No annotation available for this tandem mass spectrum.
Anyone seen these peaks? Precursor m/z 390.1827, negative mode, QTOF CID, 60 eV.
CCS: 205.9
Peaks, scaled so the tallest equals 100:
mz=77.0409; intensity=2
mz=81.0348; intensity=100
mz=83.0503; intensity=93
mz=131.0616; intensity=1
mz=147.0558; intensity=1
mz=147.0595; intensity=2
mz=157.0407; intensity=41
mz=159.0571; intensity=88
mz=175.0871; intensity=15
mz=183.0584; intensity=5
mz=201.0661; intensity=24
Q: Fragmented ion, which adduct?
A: [M-H]-
Q: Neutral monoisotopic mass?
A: 391.1896
Q: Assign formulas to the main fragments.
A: 201.0661 C11H9N2O2-, 183.0584 C11H7N2O-, 175.0871 C10H11N2O-, 159.0571 C9H7N2O-, 157.0407 C9H5N2O-, 83.0503 C5H7O-, 81.0348 C5H5O-
Q: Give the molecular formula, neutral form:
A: C23H25N3O3
Q: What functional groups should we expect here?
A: amide, lactam, benzene ring
Q: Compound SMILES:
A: O=C1CCCc2cc(NC(=O)C(c3ccccc3)N3CCCCC3=O)ccc2N1
Q: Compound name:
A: N-(2-oxo-2,3,4,5-tetrahydro-1H-1-benzazepin-7-yl)-2-(2-oxopiperidin-1-yl)-2-phenylacetamide
